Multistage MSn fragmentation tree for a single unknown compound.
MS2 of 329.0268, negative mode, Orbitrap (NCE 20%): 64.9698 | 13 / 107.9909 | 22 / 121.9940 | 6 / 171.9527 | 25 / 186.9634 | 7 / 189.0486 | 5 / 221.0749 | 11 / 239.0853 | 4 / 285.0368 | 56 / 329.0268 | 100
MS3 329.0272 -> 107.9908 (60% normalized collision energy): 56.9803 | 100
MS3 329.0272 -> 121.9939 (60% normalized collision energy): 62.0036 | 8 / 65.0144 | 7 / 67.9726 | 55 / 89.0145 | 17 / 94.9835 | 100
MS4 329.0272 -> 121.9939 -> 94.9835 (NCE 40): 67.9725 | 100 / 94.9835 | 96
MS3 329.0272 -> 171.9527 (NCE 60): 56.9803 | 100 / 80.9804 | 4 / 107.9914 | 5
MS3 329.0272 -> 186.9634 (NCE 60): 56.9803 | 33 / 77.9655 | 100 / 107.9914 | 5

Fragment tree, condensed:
C12H13N2O5S2- -(C7H11NO5S)-> C5H2NS-
C12H13N2O5S2- -(C7H11NO3)-> C5H2NO2S2-
C12H13N2O5S2- -(C7H10O3)-> C5H3N2O2S2-
1. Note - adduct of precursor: [M-H]-
2. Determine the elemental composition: C12H14N2O5S2
3. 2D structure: O(C)C1(C(=O)O)CCN(S(=O)(=O)c2ccc(C#N)s2)CC1
